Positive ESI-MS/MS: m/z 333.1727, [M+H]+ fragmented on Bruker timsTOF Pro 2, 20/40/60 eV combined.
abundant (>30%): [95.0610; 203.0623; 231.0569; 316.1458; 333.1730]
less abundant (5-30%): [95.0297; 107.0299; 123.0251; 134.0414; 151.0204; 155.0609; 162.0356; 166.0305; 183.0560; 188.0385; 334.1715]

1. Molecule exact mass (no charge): 332.1649
2. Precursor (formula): C17H22FN4O2+
3. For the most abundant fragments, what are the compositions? 316.1458 C17H19FN3O2+, 203.0623 C11H8FN2O+, 188.0385 C10H5FN2O+, 183.0560 C8H8FN2O2+, 166.0305 C8H5FNO2+, 151.0204 C8H4FO2+, 123.0251 C7H4FO+, 95.0297 C6H4F+
4. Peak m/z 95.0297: C6H4F+
5. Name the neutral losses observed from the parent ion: H3N (ammonia) to 316.1458
6. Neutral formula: C17H21FN4O2
7. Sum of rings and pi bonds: 9
8. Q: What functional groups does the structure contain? amide, benzene ring, pyrazole, aryl fluoride
9. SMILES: CC(C)CN(Cc1cnn(C)c1)C(=O)c1cc(C(N)=O)ccc1F
